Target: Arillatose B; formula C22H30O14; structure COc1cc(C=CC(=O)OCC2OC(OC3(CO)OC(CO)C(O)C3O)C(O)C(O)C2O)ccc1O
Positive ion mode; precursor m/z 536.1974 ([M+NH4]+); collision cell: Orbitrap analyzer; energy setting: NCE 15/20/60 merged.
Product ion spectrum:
abundant, > 30 %: 145.0283 [C9H5O2+]	177.0549 [C10H9O3+]. less abundant, 5–30 %: 117.0333 [C8H5O+]	195.0654 [C10H11O4+]	339.1076 [C16H19O8+]	357.1181 [C16H21O9+]. low abundance, ≤ 5 %: 69.0332 [C4H5O+]	85.0281 [C4H5O2+]	89.0383 [C7H5+]	149.0597 [C9H9O2+].
